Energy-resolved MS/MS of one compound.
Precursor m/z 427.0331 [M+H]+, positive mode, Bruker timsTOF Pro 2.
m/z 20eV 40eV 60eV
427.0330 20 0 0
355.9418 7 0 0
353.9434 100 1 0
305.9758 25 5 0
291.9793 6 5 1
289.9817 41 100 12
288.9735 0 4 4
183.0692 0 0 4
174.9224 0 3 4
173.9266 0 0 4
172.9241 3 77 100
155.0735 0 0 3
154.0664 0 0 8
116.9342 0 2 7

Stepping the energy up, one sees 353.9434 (C13H9BrNO4S+) lose its lead to 172.9241 (C5H2BrO2+).
fragments: 353.9434 C13H9BrNO4S+, 289.9817 C13H9BrNO2+, 172.9241 C5H2BrO2+
formula: C17H19BrN2O4S
smiles: CCN(CC)S(=O)(=O)c1ccc2c(c1)CCN2C(=O)c1ccc(Br)o1
name: 1-(5-bromofuran-2-carbonyl)-N,N-diethyl-2,3-dihydro-1H-indole-5-sulfonamide
